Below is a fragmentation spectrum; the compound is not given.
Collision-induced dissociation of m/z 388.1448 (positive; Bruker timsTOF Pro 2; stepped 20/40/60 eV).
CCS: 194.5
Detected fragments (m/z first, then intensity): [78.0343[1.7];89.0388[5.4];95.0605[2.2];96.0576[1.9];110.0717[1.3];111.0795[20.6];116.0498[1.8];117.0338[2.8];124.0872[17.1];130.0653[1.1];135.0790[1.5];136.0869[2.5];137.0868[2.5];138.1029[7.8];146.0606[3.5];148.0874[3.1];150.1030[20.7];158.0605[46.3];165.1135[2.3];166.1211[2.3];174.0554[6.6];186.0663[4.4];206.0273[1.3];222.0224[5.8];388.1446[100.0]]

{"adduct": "[M+H]+", "formula": "C18H21N5O3S", "smiles": "CCc1nc2n(n1)CC(NS(=O)(=O)c1ccc(-c3coc(C)n3)cc1)CC2"}
